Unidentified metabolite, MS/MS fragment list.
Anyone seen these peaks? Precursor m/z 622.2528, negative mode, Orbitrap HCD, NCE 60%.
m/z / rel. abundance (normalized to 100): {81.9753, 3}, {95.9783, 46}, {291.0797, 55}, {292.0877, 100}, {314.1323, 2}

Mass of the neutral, [M-H]- basis: 622.2528 + 1.0073 = 623.2601 Da
Exam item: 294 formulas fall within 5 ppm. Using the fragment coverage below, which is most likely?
C26H40F3N5O7S 0.0 ppm, 100%
C32H41N5O4S2 +0.1 ppm, 100%
C30H35F2N9O2S -0.3 ppm, 100%
C35H38ClN7S +0.5 ppm, 100%
Tie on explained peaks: C32H41N5O4S2 vs C35H38ClN7S. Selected C32H41N5O4S2 at +0.1 ppm, RDBE 15.
Key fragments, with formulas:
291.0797 C14H15N2O3S-, loss of C18H25N3OS
95.9783 C3N2S-, loss of C29H40N3O4S
ID: COc1cc(C)c(Sc2cnc(NC(=O)c3ccc(CNC(C)C(C)(C)C)cc3)s2)cc1C(=O)N1CCN(C(C)=O)CC1  FORMULA: C32H41N5O4S2
Stereo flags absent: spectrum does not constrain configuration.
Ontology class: Toluenes
